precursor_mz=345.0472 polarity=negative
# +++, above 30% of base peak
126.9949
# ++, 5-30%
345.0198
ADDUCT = [M-H]-
NEUTRAL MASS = 346.0543
FORMULA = C17H15ClN2O2S
SMILES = O=C(COc1ccccc1Cl)NC(=S)N1CCc2ccccc21
NAME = 2-(2-chlorophenoxy)-N-(2,3-dihydro-1H-indol-1-ylcarbonothioyl)acetamide
INSTRUMENT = Orbitrap ID-X
COLLISION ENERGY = NCE 15%
